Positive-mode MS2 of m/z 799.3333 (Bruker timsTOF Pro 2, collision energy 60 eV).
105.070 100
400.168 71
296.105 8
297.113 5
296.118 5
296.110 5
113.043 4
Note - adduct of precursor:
[2M+H]+
Molecular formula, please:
C21H25N3O3S
Assigned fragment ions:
296.105 C13H18N3O3S+; 113.043 C6H9S+; 105.070 C8H9+
Which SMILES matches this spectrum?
O=C(Nc1ccc(OCCc2ccccc2)nc1)N1CCC2CCC(C1)S2=O
